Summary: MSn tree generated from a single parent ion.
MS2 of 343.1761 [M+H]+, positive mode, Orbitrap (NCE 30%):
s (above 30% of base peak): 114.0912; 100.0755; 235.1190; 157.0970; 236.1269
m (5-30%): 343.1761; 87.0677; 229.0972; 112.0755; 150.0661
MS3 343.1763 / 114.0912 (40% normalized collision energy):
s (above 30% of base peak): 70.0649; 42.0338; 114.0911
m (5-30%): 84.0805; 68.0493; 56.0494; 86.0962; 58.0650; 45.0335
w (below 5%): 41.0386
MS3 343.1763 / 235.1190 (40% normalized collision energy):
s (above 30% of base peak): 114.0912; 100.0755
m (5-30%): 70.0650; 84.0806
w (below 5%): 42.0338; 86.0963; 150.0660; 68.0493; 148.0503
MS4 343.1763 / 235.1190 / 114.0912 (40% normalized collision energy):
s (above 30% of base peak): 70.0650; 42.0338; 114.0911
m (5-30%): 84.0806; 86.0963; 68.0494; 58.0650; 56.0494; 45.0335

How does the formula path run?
C18H23N4O3+, minus C12H11N3O2 gives C6H12NO+
C18H23N4O3+, minus C7H8O gives C11H15N4O2+, minus C5H3N3O gives C6H12NO+
{"formula": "C18H22N4O3", "smiles": "Cc1ccccc1OCc1nc(C#N)c(NCCN2CCOCC2)o1"}
